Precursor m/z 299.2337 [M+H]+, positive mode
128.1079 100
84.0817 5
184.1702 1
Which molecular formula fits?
C16H30N2O3
Degree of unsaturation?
3
Give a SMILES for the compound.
CCCC1(CO)CCN(C(=O)C(C)(C)N2CCOCC2)C1
Instrument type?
Bruker timsTOF Pro 2
Which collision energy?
40 eV
Collision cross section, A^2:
173.9
